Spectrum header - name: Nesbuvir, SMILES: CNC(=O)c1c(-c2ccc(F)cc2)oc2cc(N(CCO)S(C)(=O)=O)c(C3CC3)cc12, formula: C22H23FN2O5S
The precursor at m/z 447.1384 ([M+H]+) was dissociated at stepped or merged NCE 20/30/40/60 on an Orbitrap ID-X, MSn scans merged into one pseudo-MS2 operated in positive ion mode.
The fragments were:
strong (>30%): 44.050 [C2H6N+] 250.103 [C17H13FN+] 252.118 [C17H15FN+] 271.076 314.119 337.135 [C20H18FN2O2+] 340.098 368.154 [C21H21FN2O3+]
